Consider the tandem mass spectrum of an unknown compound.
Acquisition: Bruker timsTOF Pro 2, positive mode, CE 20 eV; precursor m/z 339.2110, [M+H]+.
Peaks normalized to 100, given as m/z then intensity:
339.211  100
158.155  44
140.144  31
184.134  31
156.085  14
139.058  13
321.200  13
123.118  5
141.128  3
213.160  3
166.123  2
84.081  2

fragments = 321.200 C18H29N2OS+; 184.134 C10H18NO2+; 158.155 C9H20NO+; 156.085 C8H14NS+; 141.128 C9H17O+; 140.144 C9H18N+; 139.058 C8H11S+; 123.118 C9H15+
formula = C18H30N2O2S
groups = alcohol; urea; pyrrolidine; thiophene
smiles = CC(C)CC1(CO)CCCN1C(=O)NCC(C)(C)c1cccs1
